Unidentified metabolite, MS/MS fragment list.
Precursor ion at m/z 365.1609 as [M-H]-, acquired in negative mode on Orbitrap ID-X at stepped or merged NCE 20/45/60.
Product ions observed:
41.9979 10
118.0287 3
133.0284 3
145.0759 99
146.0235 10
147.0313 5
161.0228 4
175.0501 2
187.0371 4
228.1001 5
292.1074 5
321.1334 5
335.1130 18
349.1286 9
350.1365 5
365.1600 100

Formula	C20H22N4O3
Groups	methoxy; aniline nitrogen; benzene ring
Smiles	COc1ccc(Cc2n[nH]c(Nc3cc(C)cc(C)c3)nc2=O)cc1OC
